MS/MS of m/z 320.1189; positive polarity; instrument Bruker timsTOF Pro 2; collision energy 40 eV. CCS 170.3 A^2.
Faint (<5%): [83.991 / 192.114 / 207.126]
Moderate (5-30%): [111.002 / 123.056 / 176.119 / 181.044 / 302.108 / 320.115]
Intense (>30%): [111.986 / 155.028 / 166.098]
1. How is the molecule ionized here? [M+H]+
2. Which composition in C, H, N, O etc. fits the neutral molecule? C14H17N5O2S
3. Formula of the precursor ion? C14H18N5O2S+
4. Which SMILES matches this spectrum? COc1cc(C)nc(N2CCN(C(=O)c3cscn3)CC2)n1
5. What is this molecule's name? 4-methoxy-6-methyl-2-[4-(1,3-thiazole-4-carbonyl)piperazin-1-yl]pyrimidine
